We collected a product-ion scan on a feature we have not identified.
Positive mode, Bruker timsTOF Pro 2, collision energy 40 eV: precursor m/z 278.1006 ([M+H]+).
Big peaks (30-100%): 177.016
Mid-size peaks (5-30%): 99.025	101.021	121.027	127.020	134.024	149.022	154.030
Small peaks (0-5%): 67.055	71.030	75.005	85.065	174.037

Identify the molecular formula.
C12H14F3NO3
Output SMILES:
Cc1cc(C(=O)NCC2CCCO2)c(C(F)(F)F)o1
